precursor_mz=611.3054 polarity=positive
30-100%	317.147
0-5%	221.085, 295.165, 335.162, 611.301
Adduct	[2M+Na]+
Formula	C15H22N2O4
Fragments	317.147 C15H22N2NaO4+
Instrument	Bruker timsTOF Pro 2
Collision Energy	20/40/60 eV combined
Ccs	227.9
